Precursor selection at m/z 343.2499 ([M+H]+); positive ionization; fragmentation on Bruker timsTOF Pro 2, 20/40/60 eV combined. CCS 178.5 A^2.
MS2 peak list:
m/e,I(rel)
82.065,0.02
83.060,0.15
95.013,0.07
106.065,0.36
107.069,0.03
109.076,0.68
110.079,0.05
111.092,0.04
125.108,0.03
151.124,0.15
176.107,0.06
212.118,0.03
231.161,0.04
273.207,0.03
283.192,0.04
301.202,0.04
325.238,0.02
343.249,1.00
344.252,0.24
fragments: 151.124 C9H15N2+; 109.076 C6H9N2+; 106.065 C7H8N+
formula: C20H30N4O
name: 2-methyl-N-{4-[({1-[5-methyl-1-(propan-2-yl)-1H-pyrazol-4-yl]ethyl}amino)methyl]phenyl}propanamide
smiles: c1(C)c(C(C)NCc2ccc(NC(=O)C(C)C)cc2)cnn1C(C)C
